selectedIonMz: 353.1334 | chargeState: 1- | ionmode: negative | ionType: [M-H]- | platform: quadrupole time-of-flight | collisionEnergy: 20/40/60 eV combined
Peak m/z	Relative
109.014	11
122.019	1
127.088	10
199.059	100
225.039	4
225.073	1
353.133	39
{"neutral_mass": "354.1402", "fragments": "225.039 C14H9OS-, 199.059 C13H11S-, 127.088 C6H11N2O-", "formula": "C20H22N2O2S", "smiles": "CC(=O)N1CCN(C(=O)C(Sc2ccccc2)c2ccccc2)CC1"}
